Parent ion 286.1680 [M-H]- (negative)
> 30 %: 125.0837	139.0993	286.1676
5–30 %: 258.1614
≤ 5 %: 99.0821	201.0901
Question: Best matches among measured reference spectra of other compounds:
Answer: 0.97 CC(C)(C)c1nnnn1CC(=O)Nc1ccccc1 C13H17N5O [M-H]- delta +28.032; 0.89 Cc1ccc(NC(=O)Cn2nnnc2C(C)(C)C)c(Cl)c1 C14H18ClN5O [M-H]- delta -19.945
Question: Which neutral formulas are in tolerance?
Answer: C12H22FN5O2 (-1.7 ppm), C15H21N5O (+2.3 ppm), C10H21F4N5 (+6.9 ppm); 10 CHNOPSFCl formulas within 10 ppm
Question: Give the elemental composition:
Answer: C15H21N5O
Question: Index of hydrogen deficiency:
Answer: 8
Question: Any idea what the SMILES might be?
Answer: CCc1ccc(NC(=O)Cn2nnnc2C(C)(C)C)cc1
Question: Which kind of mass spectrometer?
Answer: Bruker timsTOF Pro 2
Question: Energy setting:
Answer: 20 eV
Question: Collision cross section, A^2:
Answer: 180.9
